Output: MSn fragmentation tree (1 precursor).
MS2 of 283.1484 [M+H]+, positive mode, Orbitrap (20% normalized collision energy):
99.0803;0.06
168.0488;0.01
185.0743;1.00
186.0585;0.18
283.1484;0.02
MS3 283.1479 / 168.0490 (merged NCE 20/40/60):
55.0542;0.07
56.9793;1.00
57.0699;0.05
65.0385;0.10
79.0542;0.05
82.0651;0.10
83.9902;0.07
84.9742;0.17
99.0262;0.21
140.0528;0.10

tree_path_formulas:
C14H23N2O2S+, minus C6H13NO gives C8H10NOS+
- State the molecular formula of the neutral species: C14H22N2O2S
- Deduced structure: C(c1nc(C(=O)NC2(C)CCOCC2)cs1)C(C)C
